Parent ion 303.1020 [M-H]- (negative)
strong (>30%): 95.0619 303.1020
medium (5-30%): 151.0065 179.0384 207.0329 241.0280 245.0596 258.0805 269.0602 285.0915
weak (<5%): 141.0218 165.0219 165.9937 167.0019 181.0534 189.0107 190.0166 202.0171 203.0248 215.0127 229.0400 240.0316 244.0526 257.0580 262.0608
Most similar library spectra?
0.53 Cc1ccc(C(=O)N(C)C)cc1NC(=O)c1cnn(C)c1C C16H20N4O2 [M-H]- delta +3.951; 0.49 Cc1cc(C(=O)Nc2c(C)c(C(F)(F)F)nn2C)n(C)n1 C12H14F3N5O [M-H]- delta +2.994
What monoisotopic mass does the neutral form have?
304.1091
What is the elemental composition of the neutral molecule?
C15H17ClN4O
Assign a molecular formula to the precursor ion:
C15H16ClN4O-
Fragment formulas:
285.0915 C15H14ClN4-, 269.0602 C14H10ClN4-, 245.0596 C12H10ClN4-, 241.0280 C12H6ClN4-, 207.0329 C10H8ClN2O-, 179.0384 C9H8ClN2-, 151.0065 C7H4ClN2-, 95.0619 C5H7N2-
How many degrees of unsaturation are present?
9
Top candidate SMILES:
n1(CC)cc(C(=O)Nc2cc(Cl)ccc2NC2CC2)cn1
Proper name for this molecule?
N-[5-chloro-2-(cyclopropylamino)phenyl]-1-ethyl-1H-pyrazole-4-carboxamide
MS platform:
Bruker timsTOF Pro 2
Energy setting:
20 eV
CCS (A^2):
177.9
